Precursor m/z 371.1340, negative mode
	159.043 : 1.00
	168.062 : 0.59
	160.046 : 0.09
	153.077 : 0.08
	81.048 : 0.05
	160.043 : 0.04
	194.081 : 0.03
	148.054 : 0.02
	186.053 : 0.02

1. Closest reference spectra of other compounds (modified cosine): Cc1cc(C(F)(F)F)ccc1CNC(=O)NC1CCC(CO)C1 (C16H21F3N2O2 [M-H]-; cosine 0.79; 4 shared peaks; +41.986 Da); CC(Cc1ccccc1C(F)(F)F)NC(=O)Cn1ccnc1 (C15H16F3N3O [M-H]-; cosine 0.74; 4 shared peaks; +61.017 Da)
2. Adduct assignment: [M+HCOO]-
3. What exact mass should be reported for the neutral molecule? 326.1354
4. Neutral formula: C15H17F3N4O
5. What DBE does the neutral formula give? 8
6. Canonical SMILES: Cc1cc(C(F)(F)F)ccc1CNC(=O)NCc1cnn(C)c1
7. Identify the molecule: 3-[(1-methyl-1H-pyrazol-4-yl)methyl]-1-{[2-methyl-4-(trifluoromethyl)phenyl]methyl}urea
8. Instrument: Bruker timsTOF Pro 2
9. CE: 40 eV
10. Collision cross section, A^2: 256.1
